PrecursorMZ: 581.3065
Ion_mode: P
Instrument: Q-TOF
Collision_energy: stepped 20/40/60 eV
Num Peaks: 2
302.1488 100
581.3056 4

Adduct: [2M+Na]+
Formula: C14H21N3O3
